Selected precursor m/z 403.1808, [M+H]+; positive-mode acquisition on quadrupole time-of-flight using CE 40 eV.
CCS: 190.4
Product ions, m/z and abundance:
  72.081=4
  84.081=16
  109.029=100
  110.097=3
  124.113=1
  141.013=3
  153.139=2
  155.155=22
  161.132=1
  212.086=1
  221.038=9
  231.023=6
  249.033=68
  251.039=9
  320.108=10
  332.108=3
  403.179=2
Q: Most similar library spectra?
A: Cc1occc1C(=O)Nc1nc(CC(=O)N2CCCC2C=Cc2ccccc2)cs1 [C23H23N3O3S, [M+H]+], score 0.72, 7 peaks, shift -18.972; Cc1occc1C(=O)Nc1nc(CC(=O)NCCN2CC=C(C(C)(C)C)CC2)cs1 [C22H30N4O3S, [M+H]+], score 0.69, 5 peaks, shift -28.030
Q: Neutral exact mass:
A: 402.1726
Q: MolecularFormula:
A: C20H26N4O3S
Q: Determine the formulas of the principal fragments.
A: 155.155 C9H19N2+; 109.029 C6H5O2+; 84.081 C5H10N+
Q: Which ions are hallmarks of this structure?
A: 84.081 = tetrahydropyridinium (piperidine type)
Q: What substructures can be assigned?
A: amide, tertiary amine, piperidine, pyrrolidine, furan, thiazole
Q: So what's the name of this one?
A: 2-methyl-N-(4-{2-oxo-2-[4-(pyrrolidin-1-yl)piperidin-1-yl]ethyl}-1,3-thiazol-2-yl)furan-3-carboxamide
Q: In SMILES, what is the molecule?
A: Cc1occc1C(=O)Nc1nc(CC(=O)N2CCC(N3CCCC3)CC2)cs1
